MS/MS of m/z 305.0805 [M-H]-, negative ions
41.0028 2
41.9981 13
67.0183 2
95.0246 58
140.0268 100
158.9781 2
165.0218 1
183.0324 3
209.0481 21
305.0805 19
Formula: C14H15ClN4O2
Precursor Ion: C14H14ClN4O2-
Groups: urea; benzene ring; aryl chloride
Smiles: Cc1c(Cl)cccc1NC(=O)NCCn1ncccc1=O
Instrument: Orbitrap ID-X
Collision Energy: stepped or merged NCE 15/20/30/60
